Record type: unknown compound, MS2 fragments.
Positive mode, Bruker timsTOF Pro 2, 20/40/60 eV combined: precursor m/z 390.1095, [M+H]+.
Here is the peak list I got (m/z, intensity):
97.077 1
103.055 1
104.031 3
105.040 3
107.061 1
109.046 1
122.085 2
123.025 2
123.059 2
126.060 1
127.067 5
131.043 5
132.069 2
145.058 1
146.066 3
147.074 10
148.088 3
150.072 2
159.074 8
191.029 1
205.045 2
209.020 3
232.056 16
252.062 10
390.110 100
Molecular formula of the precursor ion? C16H19F3N3O3S+
Which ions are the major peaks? 147.074 C6H9F2N2+
Fragment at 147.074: C6H9F2N2+
Elemental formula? C16H18F3N3O3S
Unsaturation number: 8
Contained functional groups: sulfonamide; benzene ring; morpholine; pyrazole; aryl fluoride
Give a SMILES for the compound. Cc1nn(C)c(S(=O)(=O)N2CCOCC2c2cccc(F)c2)c1C(F)F
So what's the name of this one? 4-{[4-(difluoromethyl)-1,3-dimethyl-1H-pyrazol-5-yl]sulfonyl}-3-(3-fluorophenyl)morpholine
